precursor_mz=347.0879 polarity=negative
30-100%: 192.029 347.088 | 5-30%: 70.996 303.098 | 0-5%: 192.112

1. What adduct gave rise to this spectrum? [M-H]-
2. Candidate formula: C17H17FN2O3S
3. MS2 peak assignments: 303.098 C16H16FN2OS-, 192.029 C10H7FNS-
4. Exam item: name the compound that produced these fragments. 1-[2-(4-fluorophenyl)-4-methyl-1,3-thiazole-5-carbonyl]piperidine-3-carboxylic acid
5. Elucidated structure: Cc1nc(-c2ccc(F)cc2)sc1C(=O)N1CCCC(C(=O)O)C1
6. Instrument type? Bruker timsTOF Pro 2
7. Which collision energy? 20 eV
8. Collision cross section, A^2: 186.5
